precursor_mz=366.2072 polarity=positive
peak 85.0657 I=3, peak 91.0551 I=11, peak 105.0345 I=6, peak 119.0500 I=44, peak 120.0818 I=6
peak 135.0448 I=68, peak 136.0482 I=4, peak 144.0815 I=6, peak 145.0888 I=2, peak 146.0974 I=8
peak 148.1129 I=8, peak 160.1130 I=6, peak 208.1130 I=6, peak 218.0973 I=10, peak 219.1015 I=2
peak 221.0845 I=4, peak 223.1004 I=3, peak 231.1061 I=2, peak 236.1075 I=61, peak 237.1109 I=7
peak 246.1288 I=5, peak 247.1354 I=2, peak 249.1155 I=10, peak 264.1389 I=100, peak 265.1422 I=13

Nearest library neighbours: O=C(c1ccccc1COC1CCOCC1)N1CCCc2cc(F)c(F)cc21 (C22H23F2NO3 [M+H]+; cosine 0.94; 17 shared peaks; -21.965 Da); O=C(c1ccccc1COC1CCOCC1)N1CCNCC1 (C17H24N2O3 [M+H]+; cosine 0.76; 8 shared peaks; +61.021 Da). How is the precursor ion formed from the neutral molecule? [M+H]+. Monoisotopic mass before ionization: 365.1991. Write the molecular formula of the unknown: C23H27NO3. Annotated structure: Cc1ccc2c(c1)N(C(=O)c1ccccc1COC1CCOCC1)CCC2. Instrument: Bruker timsTOF Pro 2. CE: 40 eV. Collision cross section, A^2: 200.0.
